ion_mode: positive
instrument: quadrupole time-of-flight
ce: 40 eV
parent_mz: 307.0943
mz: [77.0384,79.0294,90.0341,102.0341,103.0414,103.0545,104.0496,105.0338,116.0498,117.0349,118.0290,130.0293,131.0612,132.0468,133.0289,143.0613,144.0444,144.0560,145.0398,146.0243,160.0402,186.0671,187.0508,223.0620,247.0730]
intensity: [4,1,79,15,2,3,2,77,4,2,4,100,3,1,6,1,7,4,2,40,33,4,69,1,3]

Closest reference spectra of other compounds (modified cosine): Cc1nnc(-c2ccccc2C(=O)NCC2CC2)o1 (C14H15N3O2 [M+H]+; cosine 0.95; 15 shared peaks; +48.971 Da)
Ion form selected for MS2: [M+H]+
Monoisotopic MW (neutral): 306.0865
So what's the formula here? C15H10N6O2
Marker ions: 77.0384 = phenyl
Proposed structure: Cc1nnc(-c2ccccc2-c2nc(-c3cnccn3)no2)o1
